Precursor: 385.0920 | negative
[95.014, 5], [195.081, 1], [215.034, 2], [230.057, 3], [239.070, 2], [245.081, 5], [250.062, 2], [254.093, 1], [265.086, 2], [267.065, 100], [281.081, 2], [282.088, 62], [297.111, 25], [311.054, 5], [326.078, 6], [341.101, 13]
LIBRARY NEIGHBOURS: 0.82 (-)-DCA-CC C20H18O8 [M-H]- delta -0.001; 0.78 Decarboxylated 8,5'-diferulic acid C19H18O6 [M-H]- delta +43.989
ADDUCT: [M-H]-
FORMULA: C20H18O8
FRAGMENTS: 341.101 C19H17O6-; 326.078 C18H14O6-; 311.054 C17H11O6-; 297.111 C18H17O4-; 282.088 C17H14O4-; 267.065 C16H11O4-; 245.081 C14H13O4-; 95.014 C5H3O2-
CLASS: Benzenoids > Benzene and substituted derivatives > Biphenyls and derivatives
SMILES: COc1cc(C2=CC(=O)OC2CC(=O)O)c(OC)c(O)c1-c1ccc(O)cc1
INSTRUMENT: Orbitrap ID-X
COLLISION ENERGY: NCE 30
